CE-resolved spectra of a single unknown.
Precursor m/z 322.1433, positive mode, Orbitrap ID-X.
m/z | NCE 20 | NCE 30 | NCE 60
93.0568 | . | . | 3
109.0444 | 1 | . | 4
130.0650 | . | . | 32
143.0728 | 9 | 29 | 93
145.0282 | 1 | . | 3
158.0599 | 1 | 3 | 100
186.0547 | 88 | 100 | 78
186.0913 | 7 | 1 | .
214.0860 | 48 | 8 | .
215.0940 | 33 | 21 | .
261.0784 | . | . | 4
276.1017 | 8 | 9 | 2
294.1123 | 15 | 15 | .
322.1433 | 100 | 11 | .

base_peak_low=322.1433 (C20H20NO3+); base_peak_high=158.0599 (C10H8NO+)
How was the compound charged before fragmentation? [M+H]+
What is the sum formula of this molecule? C20H19NO3
Enter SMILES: CCOC(=O)c1cc2ccccc2nc1COc1ccccc1C
